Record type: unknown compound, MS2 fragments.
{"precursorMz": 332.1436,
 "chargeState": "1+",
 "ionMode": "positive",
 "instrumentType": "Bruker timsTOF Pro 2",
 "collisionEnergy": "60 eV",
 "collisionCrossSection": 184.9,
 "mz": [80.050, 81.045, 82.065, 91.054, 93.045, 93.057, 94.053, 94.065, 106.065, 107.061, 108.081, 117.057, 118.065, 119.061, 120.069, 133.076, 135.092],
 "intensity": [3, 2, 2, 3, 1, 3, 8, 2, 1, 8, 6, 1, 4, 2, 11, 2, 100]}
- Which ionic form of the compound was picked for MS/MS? [M+H]+
- What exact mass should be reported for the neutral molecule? 331.1354
- Deduce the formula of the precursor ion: C17H22N3O2S+
- Determine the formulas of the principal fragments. 135.092 C8H11N2+, 120.069 C7H8N2+, 107.061 C6H7N2+
- Assignment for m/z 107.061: C6H7N2+
- The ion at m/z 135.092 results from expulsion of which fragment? C9H11NO2S
- Which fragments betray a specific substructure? 91.054 = benzyl/tropylium
- Which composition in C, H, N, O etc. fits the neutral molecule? C17H21N3O2S
- How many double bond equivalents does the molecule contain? 9
- Annotated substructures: sulfonamide, benzene ring, imidazole
- Resolved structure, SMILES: O=S(=O)(NCc1cn2c(n1)CCCC2)c1ccc2c(c1)CCC2
